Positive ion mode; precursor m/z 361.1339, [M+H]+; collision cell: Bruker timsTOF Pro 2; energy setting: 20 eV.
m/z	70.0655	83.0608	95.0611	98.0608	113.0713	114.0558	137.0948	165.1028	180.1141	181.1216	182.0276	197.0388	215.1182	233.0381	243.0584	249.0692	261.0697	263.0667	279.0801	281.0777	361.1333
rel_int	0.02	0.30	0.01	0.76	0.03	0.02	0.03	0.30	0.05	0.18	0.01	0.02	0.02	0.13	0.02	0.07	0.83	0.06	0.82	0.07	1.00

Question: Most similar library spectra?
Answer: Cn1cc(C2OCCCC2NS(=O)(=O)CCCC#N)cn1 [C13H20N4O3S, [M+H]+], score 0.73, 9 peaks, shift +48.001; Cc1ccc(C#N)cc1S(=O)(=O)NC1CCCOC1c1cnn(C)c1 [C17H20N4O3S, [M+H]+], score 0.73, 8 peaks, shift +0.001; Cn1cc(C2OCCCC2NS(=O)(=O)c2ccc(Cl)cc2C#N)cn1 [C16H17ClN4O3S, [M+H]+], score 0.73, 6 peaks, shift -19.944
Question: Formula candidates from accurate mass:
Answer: C14H27ClFO5P (-0.7 ppm), C22H17FN2O2 (-2.2 ppm), C17H20N4O3S (+2.8 ppm), C13H24F3N2O2PS (+5.0 ppm), C12H24ClF2N4O2P (-7.6 ppm); 98 CHNOPSFCl formulas within 10 ppm
Question: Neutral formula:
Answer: C17H20N4O3S
Question: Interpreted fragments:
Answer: 279.0801 C13H15N2O3S+, 261.0697 C13H13N2O2S+, 249.0692 C12H13N2O2S+, 233.0381 C11H9N2O2S+, 180.1141 C9H14N3O+, 165.1028 C9H13N2O+, 98.0608 C5H8NO+, 83.0608 C4H7N2+
Question: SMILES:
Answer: Cc1cccc(S(=O)(=O)NC2CCCOC2c2cnn(C)c2)c1C#N
